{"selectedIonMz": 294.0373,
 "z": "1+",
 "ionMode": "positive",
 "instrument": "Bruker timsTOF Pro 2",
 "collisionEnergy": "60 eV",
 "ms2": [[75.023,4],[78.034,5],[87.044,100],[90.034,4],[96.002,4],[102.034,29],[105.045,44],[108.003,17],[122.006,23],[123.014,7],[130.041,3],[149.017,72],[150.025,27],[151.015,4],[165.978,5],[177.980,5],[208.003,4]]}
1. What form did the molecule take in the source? [M+H]+
2. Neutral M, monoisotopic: 293.0293
3. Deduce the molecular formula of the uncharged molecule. C12H11N3O2S2
4. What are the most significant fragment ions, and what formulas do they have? 87.044 C4H7O2+
5. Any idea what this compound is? 2-{7-thia-2,4,5-triazatricyclo[6.4.0.0,2,6]dodeca-1(12),3,5,8,10-pentaen-3-ylsulfanyl}ethyl acetate
6. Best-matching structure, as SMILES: CC(=O)OCCSc1nnc2sc3ccccc3n12
